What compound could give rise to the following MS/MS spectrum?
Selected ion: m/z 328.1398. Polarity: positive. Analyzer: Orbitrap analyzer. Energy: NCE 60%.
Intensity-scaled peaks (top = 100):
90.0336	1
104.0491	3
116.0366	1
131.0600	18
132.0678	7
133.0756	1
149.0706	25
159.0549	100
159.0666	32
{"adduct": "[M+H]+", "formula": "C16H17N5O3", "smiles": "CN1C(=O)NC2(CCN(C(=O)c3ccc4c(c3)ncn4C)C2)C1=O"}
